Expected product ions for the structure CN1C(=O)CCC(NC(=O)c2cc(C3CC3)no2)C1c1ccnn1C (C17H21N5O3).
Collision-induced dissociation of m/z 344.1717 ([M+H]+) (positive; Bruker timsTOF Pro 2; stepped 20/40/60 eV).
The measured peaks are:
108.0440 67 C6H6NO+
182.0377 15
192.1133 50 C10H14N3O+
205.0368 16
212.0450 9 C11H6N3O2+
214.0598 17 C11H8N3O2+
215.1303 8 C12H15N4+
249.0887 12
256.1269 9
301.1518 15
344.1689 100 C17H22N5O3+
CCS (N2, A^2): 213.2
